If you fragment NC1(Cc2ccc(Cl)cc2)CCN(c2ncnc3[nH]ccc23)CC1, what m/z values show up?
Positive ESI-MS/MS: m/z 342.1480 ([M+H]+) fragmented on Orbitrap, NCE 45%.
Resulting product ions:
125.0151 / 2, 135.0665 / 3, 147.0664 / 100, 201.1134 / 8, 325.1214 / 2, 342.1476 / 5
